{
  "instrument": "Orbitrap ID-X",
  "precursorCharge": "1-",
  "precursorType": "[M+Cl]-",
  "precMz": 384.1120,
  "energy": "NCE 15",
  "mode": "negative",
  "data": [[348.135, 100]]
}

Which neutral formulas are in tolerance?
C20H19N3O3 (-0.1 ppm), C11H25ClFN3O6 (+2.9 ppm), C14H25Cl2N5O (-2.9 ppm), C10H25FN3O7P (+3.4 ppm), C18H24NO4P (-4.9 ppm); 31 CHNOPSFCl formulas within 5 ppm
Write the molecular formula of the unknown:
C20H19N3O3
Key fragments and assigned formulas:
348.135 C20H18N3O3-
So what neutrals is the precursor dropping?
ClH (hydrogen chloride) to 348.135
Can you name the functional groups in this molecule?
amide, phenol, methoxy, benzene ring, pyrimidine
Candidate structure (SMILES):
COc1ccccc1CCC(=O)Nc1cnc(-c2cccc(O)c2)nc1
